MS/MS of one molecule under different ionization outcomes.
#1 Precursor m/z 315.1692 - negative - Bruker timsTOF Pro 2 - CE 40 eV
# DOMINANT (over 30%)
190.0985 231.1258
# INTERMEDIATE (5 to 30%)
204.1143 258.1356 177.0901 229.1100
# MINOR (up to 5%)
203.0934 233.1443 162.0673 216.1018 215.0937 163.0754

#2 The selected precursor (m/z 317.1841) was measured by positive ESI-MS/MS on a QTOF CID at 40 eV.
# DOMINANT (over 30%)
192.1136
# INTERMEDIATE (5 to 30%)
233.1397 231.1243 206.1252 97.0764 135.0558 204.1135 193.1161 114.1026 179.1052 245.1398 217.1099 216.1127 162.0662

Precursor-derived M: 316.1765 from 315.1692 as [M-H]-; 316.1768 from 317.1841 as [M+H]+.
Determine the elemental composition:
C14H20N8O
Fragment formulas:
from the [M+H]+ precursor, 217.1099 C11H13N4O+; 135.0558 C7H7N2O+
Q: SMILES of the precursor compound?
Cn1nnnc1N1CCC(c2cc(O)nc(N3CCCC3)n2)C1
